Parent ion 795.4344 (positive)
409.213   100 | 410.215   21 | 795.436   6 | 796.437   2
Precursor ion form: [2M+Na]+. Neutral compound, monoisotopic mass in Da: 386.2230. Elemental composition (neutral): C20H27FN6O. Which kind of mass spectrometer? Bruker timsTOF Pro 2. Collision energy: stepped 20/40/60 eV. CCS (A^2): 282.0.
